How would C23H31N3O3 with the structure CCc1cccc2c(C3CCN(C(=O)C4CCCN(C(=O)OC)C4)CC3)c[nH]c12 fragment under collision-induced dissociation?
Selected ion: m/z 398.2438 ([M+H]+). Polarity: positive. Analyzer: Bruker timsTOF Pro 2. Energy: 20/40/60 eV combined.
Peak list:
abundant: 200.107; 210.128; 366.219; 398.244 | less abundant: 142.087; 158.097; 171.105; 172.112; 182.097; 184.113; 227.118; 229.171; 255.150 | low abundance: 70.066; 84.081; 156.081; 170.091; 181.089; 198.128; 241.171
CCS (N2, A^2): 204.2
